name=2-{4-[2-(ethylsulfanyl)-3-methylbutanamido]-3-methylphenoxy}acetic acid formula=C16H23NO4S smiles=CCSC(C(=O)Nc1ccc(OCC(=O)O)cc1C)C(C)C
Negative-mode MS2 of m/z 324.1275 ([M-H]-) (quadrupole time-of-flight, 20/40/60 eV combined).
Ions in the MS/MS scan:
121.053(5) = C7H7NO-
161.048(5) = C9H7NO2-
161.097(35)
189.080(3)
204.103(5) = C12H14NO2-
266.122(100) = C14H20NO2S-
324.127(17) = C16H22NO4S-
